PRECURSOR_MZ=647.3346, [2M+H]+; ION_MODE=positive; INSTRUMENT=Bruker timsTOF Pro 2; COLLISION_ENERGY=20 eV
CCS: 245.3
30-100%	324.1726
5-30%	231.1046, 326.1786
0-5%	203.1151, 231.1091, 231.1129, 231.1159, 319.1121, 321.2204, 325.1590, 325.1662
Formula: C19H21N3O2
Precursor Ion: C38H43N6O4+
Fragments: 324.1726 C19H22N3O2+
Name: 2-methyl-N-phenyl-2-{[2-(pyridin-3-yl)cyclopropyl]formamido}propanamide
Smiles: N(C(=O)C(C)(C)NC(=O)C1CC1c1cccnc1)c1ccccc1
